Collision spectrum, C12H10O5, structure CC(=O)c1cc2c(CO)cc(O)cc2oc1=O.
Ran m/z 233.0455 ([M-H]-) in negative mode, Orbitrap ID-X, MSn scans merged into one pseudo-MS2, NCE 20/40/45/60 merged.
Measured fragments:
mz: 41.003 83.013 89.039 91.055 93.034 119.050 123.045 132.021 133.029 135.045 147.045 159.045 161.024 161.060 162.032 163.039 175.039 191.034 203.034 233.045
rel. int.: 4 4 10 4 4 3 4 5 20 15 4 22 34 5 4 4 3 3 43 100
